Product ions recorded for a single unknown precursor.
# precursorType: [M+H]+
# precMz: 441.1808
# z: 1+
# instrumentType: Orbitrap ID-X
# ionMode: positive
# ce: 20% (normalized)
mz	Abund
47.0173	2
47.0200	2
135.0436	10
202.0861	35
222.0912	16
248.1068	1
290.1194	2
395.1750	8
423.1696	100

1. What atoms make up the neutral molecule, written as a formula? C27H24N2O4
2. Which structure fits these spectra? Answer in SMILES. C1(=O)N(Cc2nc(-c3ccc(OC)cc3)oc2C)c2ccccc2C1(O)c1ccc(C)cc1
